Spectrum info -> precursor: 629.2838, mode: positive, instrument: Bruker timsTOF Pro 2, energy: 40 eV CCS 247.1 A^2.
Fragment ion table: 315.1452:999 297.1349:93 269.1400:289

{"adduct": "[2M+H]+", "formula": "C16H18N4O3", "precursor_ion": "C32H37N8O6+", "smiles": "CC1(C(=O)O)CCCN(C(=O)c2ncn(-c3ccccc3)n2)C1", "name": "3-methyl-1-(1-phenyl-1H-1,2,4-triazole-3-carbonyl)piperidine-3-carboxylic acid"}
